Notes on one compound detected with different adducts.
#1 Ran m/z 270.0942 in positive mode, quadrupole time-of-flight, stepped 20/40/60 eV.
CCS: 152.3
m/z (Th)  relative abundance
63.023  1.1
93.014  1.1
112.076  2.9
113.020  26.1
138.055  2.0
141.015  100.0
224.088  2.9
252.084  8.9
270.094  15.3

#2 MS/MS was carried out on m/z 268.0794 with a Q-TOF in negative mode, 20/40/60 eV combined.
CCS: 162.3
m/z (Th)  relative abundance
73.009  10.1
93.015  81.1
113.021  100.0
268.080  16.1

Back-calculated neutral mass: 269.0869 from 270.0942 as [M+H]+; 269.0867 from 268.0794 as [M-H]-.
Formula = C13H13F2NO3
Fragments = from the [M+H]+ precursor, 252.084 C13H12F2NO2+; 141.015 C7H3F2O+; 113.020 C6H3F2+
Smiles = O=C(O)C1CCN(C(=O)c2c(F)cccc2F)C1C
